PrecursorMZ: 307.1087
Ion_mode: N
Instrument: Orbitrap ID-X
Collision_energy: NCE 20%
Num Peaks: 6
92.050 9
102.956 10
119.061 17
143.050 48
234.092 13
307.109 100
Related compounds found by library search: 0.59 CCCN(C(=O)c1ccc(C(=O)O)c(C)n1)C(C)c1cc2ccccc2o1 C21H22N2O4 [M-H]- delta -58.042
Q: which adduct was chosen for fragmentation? [M-H]-
Theoretical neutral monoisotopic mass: 308.1161
Which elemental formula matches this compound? C18H16N2O3
Fragment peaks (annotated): 143.050 C10H7O-, 119.061 C7H7N2-, 92.050 C6H6N-
Total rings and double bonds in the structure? 12
What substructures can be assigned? carboxylic acid; secondary amine; benzene ring; pyridine; furan
Which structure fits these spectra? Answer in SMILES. O=C(O)c1cccc(-c2ccc(CNCc3cccnc3)o2)c1
